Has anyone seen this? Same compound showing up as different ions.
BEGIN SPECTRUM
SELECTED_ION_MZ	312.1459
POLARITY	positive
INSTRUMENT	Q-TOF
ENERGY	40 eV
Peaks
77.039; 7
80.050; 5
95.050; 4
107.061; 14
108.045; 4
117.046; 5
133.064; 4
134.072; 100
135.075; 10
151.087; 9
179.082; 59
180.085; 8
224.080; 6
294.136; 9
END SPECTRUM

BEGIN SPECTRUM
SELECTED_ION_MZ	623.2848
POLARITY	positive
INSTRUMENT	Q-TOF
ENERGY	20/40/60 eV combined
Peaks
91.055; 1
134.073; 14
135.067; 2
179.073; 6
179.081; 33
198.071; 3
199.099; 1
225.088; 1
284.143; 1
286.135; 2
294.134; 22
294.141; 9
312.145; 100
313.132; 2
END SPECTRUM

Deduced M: 311.1386 from 312.1459 as [M+H]+; 311.1388 from 623.2848 as [2M+H]+.
Q: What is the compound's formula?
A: C16H17N5O2
Q: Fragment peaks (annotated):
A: from the [2M+H]+ precursor, 312.145 C16H18N5O2+, 294.134 C16H16N5O+, 179.081 C9H11N2O2+, 134.073 C7H8N3+
Q: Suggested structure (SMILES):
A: c1cc(NC(=O)c2c(CC)c(CC)n[nH]c2=O)cc2cn[nH]c12
